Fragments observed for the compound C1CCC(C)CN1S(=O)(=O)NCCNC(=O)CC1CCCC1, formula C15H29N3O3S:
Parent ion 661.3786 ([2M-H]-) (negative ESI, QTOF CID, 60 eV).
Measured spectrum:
strong (>30%): 177.0719 220.1122 [C8H18N3O2S-] 231.0811 [C9H15N2O3S-]
medium (5-30%): 64.9689 [HO2S-] 177.0667 177.0693 [C6H13N2O2S-]
